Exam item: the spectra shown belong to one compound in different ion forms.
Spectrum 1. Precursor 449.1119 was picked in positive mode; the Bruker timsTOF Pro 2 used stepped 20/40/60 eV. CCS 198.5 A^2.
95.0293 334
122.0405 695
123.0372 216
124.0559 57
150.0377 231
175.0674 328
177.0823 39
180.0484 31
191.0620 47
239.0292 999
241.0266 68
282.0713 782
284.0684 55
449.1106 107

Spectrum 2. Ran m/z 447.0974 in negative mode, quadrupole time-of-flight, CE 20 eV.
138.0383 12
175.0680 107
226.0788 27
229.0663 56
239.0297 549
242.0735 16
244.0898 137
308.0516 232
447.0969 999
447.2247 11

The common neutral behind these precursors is 448.1046 from 449.1119 as [M+H]+, 448.1047 from 447.0974 as [M-H]-.
{"formula": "C20H21FN4O3S2", "fragments": "from the [M+H]+ precursor, 177.0823 C10H10FN2+, 175.0674 C10H8FN2+, 150.0377 C8H8NS+, 95.0293 C6H4F+", "smiles": "CSc1ccccc1NC(=O)CN(C)S(=O)(=O)c1cnn(-c2ccc(F)cc2)c1C"}
